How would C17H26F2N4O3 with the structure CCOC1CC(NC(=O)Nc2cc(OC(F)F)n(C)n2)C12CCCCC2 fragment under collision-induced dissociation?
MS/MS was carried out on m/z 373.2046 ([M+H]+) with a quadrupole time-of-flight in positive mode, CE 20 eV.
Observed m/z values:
93.071 : 3, 121.102 : 13, 138.129 : 12 "C9H16N+", 164.064 : 16 "C5H8F2N3O+",
167.143 : 3 "C11H19O+", 184.170 : 10 "C11H22NO+", 190.043 : 9 "C6H6F2N3O2+", 207.070 : 25 "C6H9F2N4O2+",
219.069 : 3 "C7H9F2N4O2+", 327.164 : 12 "C15H21F2N4O2+", 373.205 : 100 "C17H27F2N4O3+"
